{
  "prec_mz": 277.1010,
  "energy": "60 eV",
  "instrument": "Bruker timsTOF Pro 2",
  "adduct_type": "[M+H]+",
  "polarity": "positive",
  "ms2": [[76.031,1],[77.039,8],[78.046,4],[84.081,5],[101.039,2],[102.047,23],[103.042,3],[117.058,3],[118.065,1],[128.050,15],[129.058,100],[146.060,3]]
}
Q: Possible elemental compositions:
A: C14H13F5 (-0.1 ppm), C14H16N2O2S (+1.7 ppm), C11H15ClF2N4 (-5.8 ppm), C8H19Cl2FN4O (+6.3 ppm); 36 CHNOPSFCl formulas within 10 ppm
Q: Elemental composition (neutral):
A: C14H16N2O2S
Q: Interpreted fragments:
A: 129.058 C9H7N+; 128.050 C9H6N+; 84.081 C5H10N+; 77.039 C6H5+
Q: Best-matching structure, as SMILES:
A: O=S(=O)(c1cccc2ncccc12)N1CCCCC1
